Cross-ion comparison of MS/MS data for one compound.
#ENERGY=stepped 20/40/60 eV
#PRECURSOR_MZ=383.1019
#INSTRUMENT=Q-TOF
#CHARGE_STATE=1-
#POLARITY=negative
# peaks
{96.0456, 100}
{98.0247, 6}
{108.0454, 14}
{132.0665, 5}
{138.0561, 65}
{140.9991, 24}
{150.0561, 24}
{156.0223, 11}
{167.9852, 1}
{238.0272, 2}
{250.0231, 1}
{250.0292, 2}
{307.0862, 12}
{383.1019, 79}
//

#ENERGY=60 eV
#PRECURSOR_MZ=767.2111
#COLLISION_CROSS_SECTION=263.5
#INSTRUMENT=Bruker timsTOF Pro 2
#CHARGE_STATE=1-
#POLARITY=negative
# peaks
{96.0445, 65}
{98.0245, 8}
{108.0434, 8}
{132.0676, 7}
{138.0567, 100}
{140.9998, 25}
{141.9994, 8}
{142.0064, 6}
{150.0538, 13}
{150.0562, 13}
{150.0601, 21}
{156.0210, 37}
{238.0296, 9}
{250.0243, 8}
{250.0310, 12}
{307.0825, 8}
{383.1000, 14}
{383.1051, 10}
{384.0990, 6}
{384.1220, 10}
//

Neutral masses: 384.1092 from 383.1019 as [M-H]-, 384.1092 from 767.2111 as [2M-H]-.
Chemical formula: C17H21ClN2O6
Which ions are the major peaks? from the [2M-H]- precursor, 150.0562 C8H8NO2-, 138.0567 C7H8NO2-, 132.0676 C5H10NO3-, 98.0245 C4H4NO2-, 96.0445 C5H6NO-
Name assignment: 2-{[1-(5-chloro-2-methoxyphenyl)-5-oxopyrrolidin-3-yl]formamido}-3-methoxy-2-methylpropanoic acid
Elucidated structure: COCC(C)(NC(=O)C1CC(=O)N(c2cc(Cl)ccc2OC)C1)C(=O)O
